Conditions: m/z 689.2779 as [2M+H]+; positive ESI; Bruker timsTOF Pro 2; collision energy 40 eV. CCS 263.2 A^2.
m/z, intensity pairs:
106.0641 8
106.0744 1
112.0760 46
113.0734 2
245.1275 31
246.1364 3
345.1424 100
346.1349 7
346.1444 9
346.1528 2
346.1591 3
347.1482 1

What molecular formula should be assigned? C16H19F3N2O3
Precursor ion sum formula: C32H39F6N4O6+
MS2 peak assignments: 345.1424 C16H20F3N2O3+, 112.0760 C6H10NO+, 106.0641 C7H8N+
Inferred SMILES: CN1C(=O)CCCC1C(=O)Nc1ccc(COCC(F)(F)F)cc1
What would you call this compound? 1-methyl-6-oxo-N-{4-[(2,2,2-trifluoroethoxy)methyl]phenyl}piperidine-2-carboxamide
